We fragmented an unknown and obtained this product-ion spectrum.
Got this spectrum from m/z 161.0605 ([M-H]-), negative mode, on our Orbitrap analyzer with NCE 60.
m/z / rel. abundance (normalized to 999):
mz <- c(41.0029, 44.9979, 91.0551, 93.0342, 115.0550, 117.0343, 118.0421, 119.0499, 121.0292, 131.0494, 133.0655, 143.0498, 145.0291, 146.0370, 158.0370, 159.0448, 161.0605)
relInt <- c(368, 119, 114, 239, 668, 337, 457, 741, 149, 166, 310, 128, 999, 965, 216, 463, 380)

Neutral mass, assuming [M-H]-: 161.0605 + 1.0073 = 162.0678 Da.
Neutral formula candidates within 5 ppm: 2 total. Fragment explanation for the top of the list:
C10H10O2 -1.9 ppm, 97%
C5H11ClN4 +3.4 ppm, 0%
C10H10O2 explains m/z 115.0550 as C9H7-, a fragment for which C5H11ClN4 has no subformula.
Formula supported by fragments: C10H10O2, -1.9 ppm, RDBE 6.
Explained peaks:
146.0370 C9H6O2-, loss of CH3
145.0291 C9H5O2-, loss of CH4
119.0499 C8H7O-, loss of C2H2O
118.0421 C8H6O-, loss of C2H3O
115.0550 C9H7-, loss of CH2O2
Identification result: 5-Hydroxy-1-tetralone (C10H10O2) with SMILES O=C1CCCc2c(O)cccc21.
Compound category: Benzenoids > Tetralins
